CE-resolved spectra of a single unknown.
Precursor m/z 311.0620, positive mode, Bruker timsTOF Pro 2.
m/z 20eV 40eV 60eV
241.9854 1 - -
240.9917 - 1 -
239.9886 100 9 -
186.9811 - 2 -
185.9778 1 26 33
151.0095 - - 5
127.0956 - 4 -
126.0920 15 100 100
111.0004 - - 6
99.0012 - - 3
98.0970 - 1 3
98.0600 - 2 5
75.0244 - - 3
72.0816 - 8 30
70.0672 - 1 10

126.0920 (C7H12NO+) becomes the base peak at high energy, while 239.9886 (C10H7ClNO2S+) holds that role at low energy.
Adduct	[M+H]+
Formula	C14H15ClN2O2S
Smiles	O=C(CCSc1nc2cc(Cl)ccc2o1)N1CCCC1
Name	3-[(5-chloro-1,3-benzoxazol-2-yl)sulfanyl]-1-(pyrrolidin-1-yl)propan-1-one
